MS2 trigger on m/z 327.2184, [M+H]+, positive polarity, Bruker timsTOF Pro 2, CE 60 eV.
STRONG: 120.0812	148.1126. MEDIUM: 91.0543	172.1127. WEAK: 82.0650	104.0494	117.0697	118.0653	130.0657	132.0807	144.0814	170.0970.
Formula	C19H26N4O
Smiles	CCN(C)C(C(=O)N1CCCC1Cn1cccn1)c1ccccc1
